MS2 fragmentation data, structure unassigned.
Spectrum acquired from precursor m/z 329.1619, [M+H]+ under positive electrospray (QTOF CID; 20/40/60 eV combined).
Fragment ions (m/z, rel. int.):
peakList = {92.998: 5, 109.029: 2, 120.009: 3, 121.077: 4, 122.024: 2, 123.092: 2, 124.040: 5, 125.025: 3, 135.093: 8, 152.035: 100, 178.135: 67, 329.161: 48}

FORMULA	C17H20N4O3
SMILES	COc1cc(=O)[nH]cc1C(=O)N1CCN(c2cnccc2C)CC1
